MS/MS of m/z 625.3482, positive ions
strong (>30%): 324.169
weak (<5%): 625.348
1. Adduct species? [2M+Na]+
2. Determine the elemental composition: C17H23N3O2
3. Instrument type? Bruker timsTOF Pro 2
4. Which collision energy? stepped 20/40/60 eV
5. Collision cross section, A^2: 251.0
